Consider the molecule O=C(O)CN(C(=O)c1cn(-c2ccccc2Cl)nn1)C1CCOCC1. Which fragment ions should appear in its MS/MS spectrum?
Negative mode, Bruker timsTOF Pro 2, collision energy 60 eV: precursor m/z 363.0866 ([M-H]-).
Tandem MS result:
m/e;Height
96.044;3
97.016;17
98.024;100
109.016;3
124.041;45
150.013;8
151.008;2
152.073;6
158.083;16
182.082;74
183.077;2
CCS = 190.9
